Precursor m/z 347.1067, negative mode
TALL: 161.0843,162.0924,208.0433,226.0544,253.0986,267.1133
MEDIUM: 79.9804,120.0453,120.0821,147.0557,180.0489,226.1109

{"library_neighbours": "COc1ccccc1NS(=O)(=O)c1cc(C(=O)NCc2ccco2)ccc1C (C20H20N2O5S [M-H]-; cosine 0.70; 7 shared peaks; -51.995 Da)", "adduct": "[M-H]-", "candidate_formulas": "C17H20N2O4S (-1.2 ppm), C11H25ClN2O6S (+5.1 ppm), C20H19F3S (-5.7 ppm); 93 CHNOPSFCl formulas within 10 ppm", "formula": "C17H20N2O4S", "precursor_ion": "C17H19N2O4S-", "fragments": "226.0544 C10H12NO3S-; 208.0433 C10H10NO2S-; 180.0489 C9H10NOS-; 162.0924 C10H12NO-; 161.0843 C10H11NO-; 120.0821 C8H10N-; 120.0453 C7H6NO-; 79.9804 H2NO2S-", "rdbe": "9", "smiles": "COc1ccccc1NS(=O)(=O)c1c(C)cc(NC(C)=O)cc1C", "name": "N-{4-[(2-methoxyphenyl)sulfamoyl]-3,5-dimethylphenyl}acetamide", "instrument": "Bruker timsTOF Pro 2", "collision_energy": "40 eV", "ccs": "182.1"}
